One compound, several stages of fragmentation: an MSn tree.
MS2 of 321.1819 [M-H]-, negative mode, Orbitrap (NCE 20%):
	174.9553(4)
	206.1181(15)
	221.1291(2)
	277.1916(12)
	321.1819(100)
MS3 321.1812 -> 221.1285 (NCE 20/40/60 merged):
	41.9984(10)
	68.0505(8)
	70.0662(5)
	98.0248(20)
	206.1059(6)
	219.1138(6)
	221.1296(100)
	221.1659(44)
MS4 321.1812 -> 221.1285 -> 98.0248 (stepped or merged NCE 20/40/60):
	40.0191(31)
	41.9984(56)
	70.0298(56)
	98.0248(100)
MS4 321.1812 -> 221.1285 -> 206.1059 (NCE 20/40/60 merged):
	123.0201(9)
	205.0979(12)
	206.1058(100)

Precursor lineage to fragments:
C17H25N2O4- -(C5H8O2)-> C12H17N2O2- -(C8H13N)-> C4H4NO2-
C17H25N2O4- -(C5H8O2)-> C12H17N2O2- -(CH3)-> C11H14N2O2-
FORMULA	C17H26N2O4
SMILES	CCCC(C(=O)O)N1C(=O)C2CC3CCCCC3N2C(=O)C1C
NAME	Perindoprilat Lactam A
